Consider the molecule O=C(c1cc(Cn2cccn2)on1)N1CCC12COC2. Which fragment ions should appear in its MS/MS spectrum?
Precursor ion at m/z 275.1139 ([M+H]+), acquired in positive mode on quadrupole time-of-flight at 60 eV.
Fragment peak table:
# intermediate (5-30%)
78.012 [C5H2O+] 78.034 [C5H4N+] 80.049 [C5H6N+] 91.043 [C6H5N+] 94.029 [C5H4NO+] 105.046 [C6H5N2+] 107.026 [C5H3N2O+] 118.028 118.040 [C6H4N3+] 118.065 132.062 148.051 [C7H6N3O+]
# dominant (30-100%)
80.013 [C4H2NO+] 81.046 [C4H5N2+] 118.053 [C7H6N2+] 119.038
CCS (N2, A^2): 158.5
